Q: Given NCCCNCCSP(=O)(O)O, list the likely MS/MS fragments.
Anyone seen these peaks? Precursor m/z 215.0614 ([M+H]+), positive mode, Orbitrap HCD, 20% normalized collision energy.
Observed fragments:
mz,intensity,formula
58.0650,54,C3H8N+
84.0806,37,C5H10N+
101.1072,29,C5H13N2+
118.0684,94,C5H12NS+
135.0950,999,C5H15N2S+
215.0619,32,C5H16N2O3PS+
